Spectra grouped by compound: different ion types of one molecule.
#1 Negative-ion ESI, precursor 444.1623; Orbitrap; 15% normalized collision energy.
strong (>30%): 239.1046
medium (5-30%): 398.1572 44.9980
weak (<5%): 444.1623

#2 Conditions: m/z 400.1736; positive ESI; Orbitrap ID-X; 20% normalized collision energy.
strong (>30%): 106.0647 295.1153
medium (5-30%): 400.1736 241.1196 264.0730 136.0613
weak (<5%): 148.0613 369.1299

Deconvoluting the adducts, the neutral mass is 399.1641 from 444.1623 as [M+HCOO]-; 399.1663 from 400.1736 as [M+H]+.
Candidate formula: C18H21N7O4
Major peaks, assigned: from the [M+H]+ precursor, 295.1153 C11H15N6O4+, 264.0730 C10H10N5O4+, 241.1196 C12H13N6+, 136.0613 C5H6N5+, 106.0647 C7H8N+
Which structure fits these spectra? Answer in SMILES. CNC(=O)C1OC(n2cnc3c(NCc4ccc(N)cc4)ncnc32)C(O)C1O
Record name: Ab-meca
